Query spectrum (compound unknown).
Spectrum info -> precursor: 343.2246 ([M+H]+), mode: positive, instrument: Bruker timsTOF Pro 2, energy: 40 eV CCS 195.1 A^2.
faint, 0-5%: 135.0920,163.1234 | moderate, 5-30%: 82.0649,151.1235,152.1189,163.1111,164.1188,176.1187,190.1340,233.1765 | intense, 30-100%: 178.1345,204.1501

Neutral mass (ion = [M+H]+): 343.2246 - 1.0073 = 342.2173 Da.
The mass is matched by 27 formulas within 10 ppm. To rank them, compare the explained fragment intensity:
C18H26N6O +1.5 ppm, 96%
C15H27FN6O2 -1.8 ppm, 96%
C16H31N4O2P -3.3 ppm, 96%
C15H30N6OS -8.3 ppm, 96%
C17H31ClN4O -3.8 ppm, 61%
Fragment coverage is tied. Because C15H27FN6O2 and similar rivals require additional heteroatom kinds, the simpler C18H26N6O is chosen (+1.5 ppm; RDBE 9).
Reading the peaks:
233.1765 C13H21N4+, loss of C5H6N2O
204.1501 C12H18N3+, loss of C6H9N3O
190.1340 C11H16N3+, loss of C7H11N3O
178.1345 C10H16N3+, loss of C8H11N3O
176.1187 C10H14N3+, loss of C8H13N3O
164.1188 C9H14N3+, loss of C9H13N3O
163.1234 C10H15N2+, loss of C8H12N4O
152.1189 C8H14N3+, loss of C10H13N3O
82.0649 C5H8N+, loss of C13H19N5O
These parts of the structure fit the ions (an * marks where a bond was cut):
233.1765 *CN1CCN(c2cc(C)nc(C(C)C)n2)CC1
204.1501 *CCN(CC*)c1cc(C)nc(C(C)C)n1
152.1189 *N(*)c1cc(C)nc(C(C)C)n1
The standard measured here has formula C18H26N6O and structure N1(Cc2noc(C3CC3)n2)CCN(c2cc(C)nc(C(C)C)n2)CC1.
